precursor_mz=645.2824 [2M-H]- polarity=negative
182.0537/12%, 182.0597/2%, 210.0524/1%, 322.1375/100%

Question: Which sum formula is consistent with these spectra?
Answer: C16H19F2N3O2
Question: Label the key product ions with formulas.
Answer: 322.1375 C16H18F2N3O2-; 182.0537 C8H6F2N3-
Question: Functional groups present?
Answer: amide; alcohol; benzene ring; imidazole; aryl fluoride
Question: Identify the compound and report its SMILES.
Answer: O=C(NCc1nc2c(F)c(F)ccc2[nH]1)C(O)C1CCCCC1
Question: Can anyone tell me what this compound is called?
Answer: 2-cyclohexyl-N-[(4,5-difluoro-1H-1,3-benzodiazol-2-yl)methyl]-2-hydroxyacetamide
Question: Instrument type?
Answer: Bruker timsTOF Pro 2
Question: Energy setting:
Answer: 20/40/60 eV combined
Question: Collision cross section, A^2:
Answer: 243.2
